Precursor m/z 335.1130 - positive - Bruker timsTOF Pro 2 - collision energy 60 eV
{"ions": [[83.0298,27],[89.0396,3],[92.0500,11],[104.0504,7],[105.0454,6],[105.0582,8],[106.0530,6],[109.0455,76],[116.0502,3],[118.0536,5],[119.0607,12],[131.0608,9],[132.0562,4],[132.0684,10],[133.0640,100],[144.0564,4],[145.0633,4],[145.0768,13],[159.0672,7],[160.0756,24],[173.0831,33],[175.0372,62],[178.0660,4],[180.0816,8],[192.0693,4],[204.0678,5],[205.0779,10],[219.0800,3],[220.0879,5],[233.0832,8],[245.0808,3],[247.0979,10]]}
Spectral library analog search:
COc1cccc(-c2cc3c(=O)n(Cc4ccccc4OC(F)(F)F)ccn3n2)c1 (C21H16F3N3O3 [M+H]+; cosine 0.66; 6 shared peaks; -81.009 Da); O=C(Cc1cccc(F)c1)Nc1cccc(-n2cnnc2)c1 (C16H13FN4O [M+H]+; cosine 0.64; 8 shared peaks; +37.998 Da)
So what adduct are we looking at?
[M+H]+
Formula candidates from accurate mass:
C16H13F3N4O (+4.7 ppm), C11H20ClN6O2P (-5.0 ppm), C12H24F2O4S2 (-8.0 ppm); 81 CHNOPSFCl formulas within 10 ppm
What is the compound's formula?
C16H13F3N4O
Product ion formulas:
247.0979 C15H11N4+; 175.0372 C8H6F3O+; 92.0500 C6H6N+
Report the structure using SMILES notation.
FC(F)(F)Oc1cccc(CNc2cccc(-c3nnc[nH]3)c2)c1
